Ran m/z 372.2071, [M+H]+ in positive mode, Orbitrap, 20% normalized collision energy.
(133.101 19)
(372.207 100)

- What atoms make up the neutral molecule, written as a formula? C24H25N3O
- Peak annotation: 133.101 C10H13+
- Anyone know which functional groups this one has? methoxy, aniline nitrogen, benzene ring, imidazole
- Please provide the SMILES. COc1ccc(-n2cnc3cc(NCc4ccc(C(C)C)cc4)ccc32)cc1
